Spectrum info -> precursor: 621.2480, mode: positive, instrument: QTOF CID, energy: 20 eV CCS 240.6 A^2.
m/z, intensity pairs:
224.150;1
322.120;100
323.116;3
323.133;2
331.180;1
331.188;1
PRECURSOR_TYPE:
[2M+Na]+
What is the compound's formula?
C13H21N3O3S
